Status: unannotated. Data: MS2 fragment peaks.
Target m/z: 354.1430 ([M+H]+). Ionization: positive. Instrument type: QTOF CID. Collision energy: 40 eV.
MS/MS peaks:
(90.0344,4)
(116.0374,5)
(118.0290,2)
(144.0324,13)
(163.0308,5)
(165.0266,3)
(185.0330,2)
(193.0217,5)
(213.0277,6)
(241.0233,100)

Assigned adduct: [M+H]+. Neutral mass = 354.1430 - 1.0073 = 353.1357 Da.
70 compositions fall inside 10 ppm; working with C17H18F3N3O2 (+1.7 ppm; RDBE 9).
Can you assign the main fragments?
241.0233 C10H4F3N2O2+, loss of C7H15N
213.0277 C9H4F3N2O+, loss of C8H15NO
116.0374 C7H4N2+, loss of C10H15F3NO2
Structure: c1cc(-c2noc(C(F)(F)F)n2)ccc1C(=O)N(CC(C)C)C1CC1 (C17H18F3N3O2).
